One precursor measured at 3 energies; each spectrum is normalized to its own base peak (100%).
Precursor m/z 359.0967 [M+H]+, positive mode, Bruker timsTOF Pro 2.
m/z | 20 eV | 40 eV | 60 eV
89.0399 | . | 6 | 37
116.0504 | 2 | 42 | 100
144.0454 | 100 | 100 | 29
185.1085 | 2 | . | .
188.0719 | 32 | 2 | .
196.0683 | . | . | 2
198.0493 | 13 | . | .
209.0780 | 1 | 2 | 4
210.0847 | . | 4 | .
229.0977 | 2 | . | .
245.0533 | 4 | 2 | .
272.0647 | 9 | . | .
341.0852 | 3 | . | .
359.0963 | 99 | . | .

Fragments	198.0493 C10H10ClFN+, 188.0719 C11H10NO2+
Formula	C19H16ClFN2O2
Smiles	N#CCc1cccc(C(=O)N2CCOC(c3ccc(F)c(Cl)c3)C2)c1
